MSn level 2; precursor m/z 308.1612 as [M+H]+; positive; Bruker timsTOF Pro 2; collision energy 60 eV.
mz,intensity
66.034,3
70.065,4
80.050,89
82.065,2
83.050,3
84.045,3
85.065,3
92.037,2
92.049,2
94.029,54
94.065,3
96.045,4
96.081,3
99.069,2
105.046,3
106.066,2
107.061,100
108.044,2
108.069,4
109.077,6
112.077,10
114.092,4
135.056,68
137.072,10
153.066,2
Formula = C15H21N3O4
Precursor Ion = C15H22N3O4+
Smiles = O=C(c1cnc(C)nc1C)N(CCC(=O)O)CC1CCCO1
